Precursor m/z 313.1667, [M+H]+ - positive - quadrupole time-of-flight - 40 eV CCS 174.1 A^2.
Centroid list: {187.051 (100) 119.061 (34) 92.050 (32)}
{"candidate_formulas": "C17H20N4O2 (+2.6 ppm), C10H25FN6S2 (+9.0 ppm), C11H25ClN4O4 (+9.6 ppm); 31 CHNOPSFCl formulas within 10 ppm", "formula": "C17H20N4O2", "smiles": "Cc1ccn2c(=O)c(C(=O)N3C4CCNCC3CC4)cnc2c1"}
